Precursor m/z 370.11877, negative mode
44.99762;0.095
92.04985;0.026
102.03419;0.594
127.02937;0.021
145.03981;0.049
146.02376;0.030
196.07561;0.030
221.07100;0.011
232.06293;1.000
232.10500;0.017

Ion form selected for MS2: [M+HCOO]-. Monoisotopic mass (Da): 325.1215. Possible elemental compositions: C13H16F5N3O (-2.4 ppm), C21H15N3O (-2.9 ppm), C13H17ClFN7 (-3.8 ppm), C14H20N3O4P (+4.4 ppm); 21 CHNOPSFCl formulas within 5 ppm. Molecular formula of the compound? C21H15N3O. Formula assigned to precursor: C22H16N3O3-. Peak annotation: 232.06293 C15H8N2O-, 196.07561 C13H10NO-, 145.03981 C8H5N2O-, 102.03419 C7H4N-. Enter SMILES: N#Cc1ccc(C=Nc2ccccc2C(=O)Nc2ccccc2)cc1. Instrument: Orbitrap ID-X. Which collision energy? NCE 60%.
